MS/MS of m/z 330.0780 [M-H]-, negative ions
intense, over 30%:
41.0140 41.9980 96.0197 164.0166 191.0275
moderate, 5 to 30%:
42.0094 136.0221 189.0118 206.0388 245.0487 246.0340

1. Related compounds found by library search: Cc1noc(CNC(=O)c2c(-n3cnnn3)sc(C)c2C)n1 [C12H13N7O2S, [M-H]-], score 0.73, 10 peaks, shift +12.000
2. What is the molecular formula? C13H13N7O2S
3. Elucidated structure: Cc1noc(CNC(=O)c2c(-n3cnnn3)sc3c2CCC3)n1
4. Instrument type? Orbitrap ID-X
5. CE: NCE 60%
